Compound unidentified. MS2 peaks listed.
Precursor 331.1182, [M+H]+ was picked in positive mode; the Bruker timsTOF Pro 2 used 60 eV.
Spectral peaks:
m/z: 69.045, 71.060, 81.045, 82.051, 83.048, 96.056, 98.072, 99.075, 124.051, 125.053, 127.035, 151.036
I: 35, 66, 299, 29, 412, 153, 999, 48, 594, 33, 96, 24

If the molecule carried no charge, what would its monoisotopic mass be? 330.1104. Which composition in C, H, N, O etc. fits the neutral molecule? C14H14F4N4O. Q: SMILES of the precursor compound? Cn1nccc1NC(=O)NC(C)(c1ccc(F)cc1)C(F)(F)F.
